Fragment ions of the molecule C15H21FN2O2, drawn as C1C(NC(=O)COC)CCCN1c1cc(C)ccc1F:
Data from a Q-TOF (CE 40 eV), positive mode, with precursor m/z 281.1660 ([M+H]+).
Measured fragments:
109.0458 7 C7H6F+
136.0566 53 C8H7FN+
138.0723 18 C8H9FN+
150.0725 19 C9H9FN+
164.0880 35 C10H11FN+
177.0956 9 C11H12FN+
190.1035 9 C12H13FN+
192.1190 100 C12H15FN+
